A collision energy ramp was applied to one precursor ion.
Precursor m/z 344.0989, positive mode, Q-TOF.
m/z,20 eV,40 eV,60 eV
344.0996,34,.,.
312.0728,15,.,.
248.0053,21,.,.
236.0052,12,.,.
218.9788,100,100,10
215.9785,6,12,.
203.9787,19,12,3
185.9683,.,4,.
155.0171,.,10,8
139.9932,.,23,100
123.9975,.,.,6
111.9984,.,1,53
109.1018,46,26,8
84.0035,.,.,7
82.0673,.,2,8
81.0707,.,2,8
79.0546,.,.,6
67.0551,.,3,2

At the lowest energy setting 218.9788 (C7H7O4S2+) is the base peak; at the highest, 139.9932 (C6H4O2S+) is.
Adduct: [M+H]+
Formula: C15H21NO4S2
Smiles: COC(=O)c1scc(C)c1S(=O)(=O)NCCC1=CCCCC1
